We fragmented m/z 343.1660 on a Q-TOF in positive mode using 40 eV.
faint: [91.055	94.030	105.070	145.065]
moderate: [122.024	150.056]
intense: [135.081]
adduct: [M+H]+
precursor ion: C19H23N2O4+
fragments: 150.056 C8H8NO2+; 135.081 C9H11O+; 122.024 C6H4NO2+
formula: C19H22N2O4
rdbe: 10
smiles: CCOc1ncccc1C(=O)NC(CC(=O)OC)c1ccc(C)cc1
